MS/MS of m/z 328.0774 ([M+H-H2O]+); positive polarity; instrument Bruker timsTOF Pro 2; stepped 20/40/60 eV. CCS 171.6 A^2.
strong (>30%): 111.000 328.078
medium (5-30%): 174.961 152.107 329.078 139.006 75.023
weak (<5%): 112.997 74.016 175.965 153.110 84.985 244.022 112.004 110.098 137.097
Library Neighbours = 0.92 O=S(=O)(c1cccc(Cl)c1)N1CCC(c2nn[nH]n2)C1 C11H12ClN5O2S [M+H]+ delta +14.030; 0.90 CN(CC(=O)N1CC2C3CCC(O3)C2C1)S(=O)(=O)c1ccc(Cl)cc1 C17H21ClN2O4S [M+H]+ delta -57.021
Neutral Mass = 345.0802
Formula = C15H20ClNO4S
Precursor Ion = C15H19ClNO3S+
Smiles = c1(S(=O)(=O)N2CCCCC2CCCC(=O)O)ccc(Cl)cc1
Name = 4-[1-(4-chlorobenzenesulfonyl)piperidin-2-yl]butanoic acid
